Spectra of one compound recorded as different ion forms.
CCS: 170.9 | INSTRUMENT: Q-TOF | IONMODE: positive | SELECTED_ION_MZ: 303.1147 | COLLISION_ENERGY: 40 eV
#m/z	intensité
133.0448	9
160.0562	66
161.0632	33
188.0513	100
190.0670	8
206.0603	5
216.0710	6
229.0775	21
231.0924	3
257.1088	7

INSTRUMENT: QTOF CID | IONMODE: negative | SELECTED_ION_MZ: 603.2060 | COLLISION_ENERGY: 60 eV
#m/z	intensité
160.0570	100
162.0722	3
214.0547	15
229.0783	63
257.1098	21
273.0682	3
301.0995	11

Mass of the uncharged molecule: 302.1074 from 303.1147 as [M+H]+; 302.1066 from 603.2060 as [2M-H]-.
1. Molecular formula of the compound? C16H15FN2O3
2. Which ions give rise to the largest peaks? from the [M+H]+ precursor, 229.0775 C13H10FN2O+, 190.0670 C11H9FNO+, 188.0513 C11H7FNO+, 161.0632 C10H8FN+, 160.0562 C10H7FN+
3. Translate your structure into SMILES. Cc1nc2cc(F)ccc2cc1C(=O)NC1(C(=O)O)CCC1
4. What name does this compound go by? 1-(7-fluoro-2-methylquinoline-3-amido)cyclobutane-1-carboxylic acid
